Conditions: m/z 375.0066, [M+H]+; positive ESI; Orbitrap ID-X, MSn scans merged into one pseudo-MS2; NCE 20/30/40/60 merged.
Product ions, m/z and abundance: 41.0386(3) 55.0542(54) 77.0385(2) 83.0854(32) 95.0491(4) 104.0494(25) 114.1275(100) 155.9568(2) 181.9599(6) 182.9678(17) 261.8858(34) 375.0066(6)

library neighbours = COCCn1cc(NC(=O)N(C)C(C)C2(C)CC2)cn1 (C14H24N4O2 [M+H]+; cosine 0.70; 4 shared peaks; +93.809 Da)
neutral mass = 373.9993
formula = C14H20Br2N2
fragments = 261.8858 C7H6Br2N+, 182.9678 C7H6BrN+, 114.1275 C7H16N+, 83.0854 C6H11+, 55.0542 C4H7+
smiles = c1c(Br)cc(Br)c(N)c1CN(C)C1CCCCC1
name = bromhexine
